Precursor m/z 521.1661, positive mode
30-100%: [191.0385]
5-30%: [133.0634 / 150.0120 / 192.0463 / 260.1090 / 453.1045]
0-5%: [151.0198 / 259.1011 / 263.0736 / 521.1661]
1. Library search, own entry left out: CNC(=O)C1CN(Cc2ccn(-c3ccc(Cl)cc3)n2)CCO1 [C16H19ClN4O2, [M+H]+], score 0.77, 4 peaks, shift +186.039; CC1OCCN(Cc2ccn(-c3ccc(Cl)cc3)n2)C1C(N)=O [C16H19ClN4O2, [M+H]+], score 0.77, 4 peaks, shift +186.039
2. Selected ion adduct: [M+H]+
3. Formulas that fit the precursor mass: C17H31F6N2O5PS (-1.4 ppm), C26H27ClF2N2O5 (+2.2 ppm), C27H28N4O3S2 (-2.8 ppm); 255 CHNOPSFCl formulas within 5 ppm
4. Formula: C27H28N4O3S2
5. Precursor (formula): C27H29N4O3S2+
6. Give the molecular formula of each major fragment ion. 453.1045 C22H21N4O3S2+; 259.1011 C13H15N4S+; 192.0463 C8H8N4S+; 191.0385 C8H7N4S+
7. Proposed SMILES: c1c(OCc2nnc(SC3CCCC3)n2-c2cccnc2)ccc(-c2ccc(S(C)(=O)=O)cc2)c1C
8. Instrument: Orbitrap ID-X
9. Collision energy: 30% (normalized)
